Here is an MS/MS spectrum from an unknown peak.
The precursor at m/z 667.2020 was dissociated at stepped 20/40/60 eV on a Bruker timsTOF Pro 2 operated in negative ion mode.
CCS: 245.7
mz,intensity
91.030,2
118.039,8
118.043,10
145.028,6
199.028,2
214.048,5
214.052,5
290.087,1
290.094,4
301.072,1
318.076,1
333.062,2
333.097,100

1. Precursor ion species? [2M-H]-
2. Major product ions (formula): 333.097 C16H12F3N4O-; 118.039 C6H4N3-
3. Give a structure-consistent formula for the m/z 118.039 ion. C6H4N3-
4. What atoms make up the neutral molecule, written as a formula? C16H13F3N4O
5. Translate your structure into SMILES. CC(NC(=O)c1ccc2nncn2c1)c1cccc(C(F)(F)F)c1
